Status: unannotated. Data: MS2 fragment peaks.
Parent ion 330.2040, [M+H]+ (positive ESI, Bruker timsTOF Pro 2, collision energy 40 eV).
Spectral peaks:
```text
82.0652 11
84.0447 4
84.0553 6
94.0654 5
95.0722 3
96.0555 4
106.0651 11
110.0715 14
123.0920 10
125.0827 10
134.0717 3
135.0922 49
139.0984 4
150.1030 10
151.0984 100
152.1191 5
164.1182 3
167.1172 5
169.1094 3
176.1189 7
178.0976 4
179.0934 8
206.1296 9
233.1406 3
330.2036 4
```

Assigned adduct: [M+H]+. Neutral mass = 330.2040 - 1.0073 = 329.1967 Da.
Neutral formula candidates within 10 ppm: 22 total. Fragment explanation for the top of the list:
C16H23N7O +1.0 ppm, 100%
C13H24FN7O2 -2.5 ppm, 100%
C14H28N5O2P -4.1 ppm, 100%
C13H27N7OS -9.3 ppm, 99%
Tied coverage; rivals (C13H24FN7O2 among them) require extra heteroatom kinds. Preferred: C16H23N7O, +1.0 ppm, RDBE 9.
Here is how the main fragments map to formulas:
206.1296 C11H16N3O+, loss of C5H8N4
151.0984 C7H11N4+, loss of C9H13N3O
150.1030 C8H12N3+, loss of C8H12N4O
135.0922 C8H11N2+, loss of C8H13N5O
125.0827 C5H9N4+, loss of C11H15N3O
123.0920 C7H11N2+, loss of C9H13N5O
110.0715 C5H8N3+, loss of C11H16N4O
106.0651 C7H8N+, loss of C9H16N6O
82.0652 C5H8N+, loss of C11H16N6O
Bond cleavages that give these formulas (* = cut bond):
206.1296 *CC(*)C(=O)NCc1cccc(N(C)C)n1
151.0984 *C1Cn2c(C)nnc2CN1C
150.1030 *NCc1cccc(N(C)C)n1
135.0922 *Cc1cccc(N(C)C)n1
Result: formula C16H23N7O, SMILES Cc1nnc2n1CC(C(=O)NCc1cccc(N(C)C)n1)N(C)C2
